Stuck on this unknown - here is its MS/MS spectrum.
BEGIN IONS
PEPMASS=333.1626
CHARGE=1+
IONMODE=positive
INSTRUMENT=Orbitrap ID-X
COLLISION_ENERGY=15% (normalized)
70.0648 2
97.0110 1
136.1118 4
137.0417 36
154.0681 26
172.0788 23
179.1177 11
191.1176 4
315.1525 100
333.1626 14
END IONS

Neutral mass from [M+H]+: 333.1626 - 1.0073 = 332.1553 Da.
Of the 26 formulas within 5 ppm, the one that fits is C18H24N2O2S (-1.6 ppm, RDBE 8).
Which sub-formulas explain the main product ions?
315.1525 C18H23N2OS+, loss of water (H2O)
191.1176 C11H15N2O+, loss of C7H10OS
179.1177 C10H15N2O+, loss of C8H10OS
172.0788 C8H14NOS+, loss of C10H11NO
154.0681 C8H12NS+, loss of C10H13NO2
137.0417 C8H9S+, loss of C10H16N2O2
136.1118 C9H14N+, loss of C9H11NO2S
Assign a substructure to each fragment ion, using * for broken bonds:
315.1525 *C(C)(CNC(=O)NCCCc1ccccc1)Cc1ccsc1
191.1176 *CNC(=O)NCCCc1ccccc1
179.1177 *NC(=O)NCCCc1ccccc1
172.0788 *NCC(C)(O)Cc1ccsc1
Verdict: CC(O)(CNC(=O)NCCCc1ccccc1)Cc1ccsc1 (formula C18H24N2O2S).
